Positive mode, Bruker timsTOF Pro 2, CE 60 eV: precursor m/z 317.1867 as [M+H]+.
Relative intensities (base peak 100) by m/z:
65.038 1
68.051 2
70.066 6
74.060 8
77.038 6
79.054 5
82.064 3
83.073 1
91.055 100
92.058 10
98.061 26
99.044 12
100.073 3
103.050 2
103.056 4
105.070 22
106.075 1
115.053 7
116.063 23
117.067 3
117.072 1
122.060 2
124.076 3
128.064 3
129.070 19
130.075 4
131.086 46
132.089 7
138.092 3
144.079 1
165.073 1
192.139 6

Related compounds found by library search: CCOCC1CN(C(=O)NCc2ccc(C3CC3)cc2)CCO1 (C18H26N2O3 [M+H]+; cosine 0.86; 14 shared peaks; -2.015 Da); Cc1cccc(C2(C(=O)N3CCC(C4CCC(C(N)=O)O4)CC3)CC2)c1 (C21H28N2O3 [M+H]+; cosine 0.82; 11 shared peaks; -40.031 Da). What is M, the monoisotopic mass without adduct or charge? 316.1787. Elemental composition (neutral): C18H24N2O3. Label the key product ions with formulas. 131.086 C10H11+, 129.070 C10H9+, 116.063 C9H8+, 105.070 C8H9+, 99.044 C5H7O2+, 98.061 C5H8NO+, 91.055 C7H7+, 74.060 C3H8NO+. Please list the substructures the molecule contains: amide, lactam, benzene ring, morpholine. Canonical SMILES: C1C(=O)N(C)CC1C(=O)N1CCOC(CCc2ccccc2)C1.
